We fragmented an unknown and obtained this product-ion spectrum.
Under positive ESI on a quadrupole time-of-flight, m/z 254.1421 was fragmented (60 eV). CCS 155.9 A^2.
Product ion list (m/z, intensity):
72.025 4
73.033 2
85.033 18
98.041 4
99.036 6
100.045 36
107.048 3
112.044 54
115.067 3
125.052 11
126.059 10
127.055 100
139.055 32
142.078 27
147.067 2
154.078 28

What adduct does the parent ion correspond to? [M+H]+. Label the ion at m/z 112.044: C5H5FN2+. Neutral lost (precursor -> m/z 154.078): C4H8N2O. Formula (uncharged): C11H16FN5O. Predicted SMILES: CCc1ncnc(N2CC(NC(=O)NC)C2)c1F.
